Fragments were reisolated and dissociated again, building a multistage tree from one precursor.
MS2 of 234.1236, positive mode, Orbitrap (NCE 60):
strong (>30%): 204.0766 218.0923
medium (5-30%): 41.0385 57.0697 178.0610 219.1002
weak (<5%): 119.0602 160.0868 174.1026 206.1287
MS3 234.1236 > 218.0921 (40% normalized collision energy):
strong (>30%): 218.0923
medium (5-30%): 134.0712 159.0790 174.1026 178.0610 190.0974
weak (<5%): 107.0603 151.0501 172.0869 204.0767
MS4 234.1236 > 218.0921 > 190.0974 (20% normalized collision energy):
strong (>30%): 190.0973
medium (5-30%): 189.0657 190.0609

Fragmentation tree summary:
C12H16N3O2+ -(CH4)-> C11H12N3O2+ -(CO)-> C10H12N3O+
adduct: [M+H]+
formula: C12H15N3O2
smiles: Cn1nc(C(C)(C)C)c2cc(C(=O)O)cnc21
name: 3-tert-butyl-1-methyl-1H-pyrazolo[3,4-b]pyridine-5-carboxylic acid
